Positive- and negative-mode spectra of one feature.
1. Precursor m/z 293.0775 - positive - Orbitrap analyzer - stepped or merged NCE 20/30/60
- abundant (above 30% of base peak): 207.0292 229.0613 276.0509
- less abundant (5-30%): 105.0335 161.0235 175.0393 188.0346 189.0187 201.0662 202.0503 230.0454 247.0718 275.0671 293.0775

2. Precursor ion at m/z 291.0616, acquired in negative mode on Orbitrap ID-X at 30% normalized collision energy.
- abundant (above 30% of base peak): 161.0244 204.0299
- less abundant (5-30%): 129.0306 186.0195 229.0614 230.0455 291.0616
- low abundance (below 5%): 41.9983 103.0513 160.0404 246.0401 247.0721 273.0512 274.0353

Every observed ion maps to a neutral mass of 292.0702 from 293.0775 as [M+H]+, 292.0689 from 291.0616 as [M-H]-.
Elemental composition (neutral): C13H12N2O6. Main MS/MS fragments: from the [M+H]+ precursor, 276.0509 C13H10NO6+, 247.0718 C12H11N2O4+, 229.0613 C12H9N2O3+, 189.0187 C10H5O4+, 175.0393 C10H7O3+. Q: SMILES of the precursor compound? NC(CNC(=O)c1cc2ccc(O)cc2oc1=O)C(=O)O. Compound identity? HADA.
